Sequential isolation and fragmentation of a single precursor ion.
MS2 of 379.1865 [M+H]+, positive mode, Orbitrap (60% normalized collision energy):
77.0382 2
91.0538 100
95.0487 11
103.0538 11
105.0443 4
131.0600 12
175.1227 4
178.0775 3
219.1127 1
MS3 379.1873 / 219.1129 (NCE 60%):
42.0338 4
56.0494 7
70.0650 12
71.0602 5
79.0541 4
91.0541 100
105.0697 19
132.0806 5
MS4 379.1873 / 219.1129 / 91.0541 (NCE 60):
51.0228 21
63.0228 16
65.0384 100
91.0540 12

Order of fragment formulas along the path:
C20H23N6O2+, minus C8H8N4 gives C12H15N2O2+, minus C5H8N2O2 gives C7H7+
Formula: C20H22N6O2
Smiles: O=C(OCc1ccccc1)N1CCN(C(c2ccccc2)c2nn[nH]n2)CC1
